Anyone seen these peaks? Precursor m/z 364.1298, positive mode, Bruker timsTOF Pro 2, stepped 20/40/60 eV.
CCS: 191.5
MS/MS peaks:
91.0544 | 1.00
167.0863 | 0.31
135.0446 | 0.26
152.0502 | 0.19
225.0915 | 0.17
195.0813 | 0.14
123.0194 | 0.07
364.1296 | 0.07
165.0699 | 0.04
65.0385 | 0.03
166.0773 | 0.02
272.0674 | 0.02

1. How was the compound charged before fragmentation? [M+H]+
2. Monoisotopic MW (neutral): 363.1219
3. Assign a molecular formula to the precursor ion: C20H18N3O4+
4. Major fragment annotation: 135.0446 C8H7O2+; 123.0194 C5H3N2O2+; 91.0544 C7H7+
5. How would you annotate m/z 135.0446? C8H7O2+
6. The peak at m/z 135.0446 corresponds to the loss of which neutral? C12H11N3O2
7. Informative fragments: 135.0446 = methylenedioxybenzyl or methoxybenzoyl, 91.0544 = benzyl/tropylium
8. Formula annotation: C20H17N3O4
9. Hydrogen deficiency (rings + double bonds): 14
10. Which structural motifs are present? amide; benzene ring
11. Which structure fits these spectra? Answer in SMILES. O=C(NCc1ccc2c(c1)OCO2)c1ccc(=O)n(Cc2ccccc2)n1
